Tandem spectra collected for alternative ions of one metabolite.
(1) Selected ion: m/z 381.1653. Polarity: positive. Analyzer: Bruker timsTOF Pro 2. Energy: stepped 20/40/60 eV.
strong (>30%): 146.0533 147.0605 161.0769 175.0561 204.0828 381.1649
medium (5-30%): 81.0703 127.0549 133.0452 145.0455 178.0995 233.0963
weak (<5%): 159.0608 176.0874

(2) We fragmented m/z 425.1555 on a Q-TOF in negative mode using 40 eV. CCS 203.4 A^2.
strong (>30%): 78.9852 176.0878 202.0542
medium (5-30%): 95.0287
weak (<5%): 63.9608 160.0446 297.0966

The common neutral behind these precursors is 380.1580 from 381.1653 as [M+H]+; 380.1573 from 425.1555 as [M+HCOO]-.
{"formula": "C19H25FN2O3S", "fragments": "from the [M+H]+ precursor, 204.0828 C12H11FNO+; 175.0561 C11H8FO+; 161.0769 C11H10F+; 147.0605 C10H8F+; 146.0533 C10H7F+", "smiles": "CS(=O)(=O)C1CCC(NC(=O)N2CC=C(c3ccc(F)cc3)CC2)CC1"}
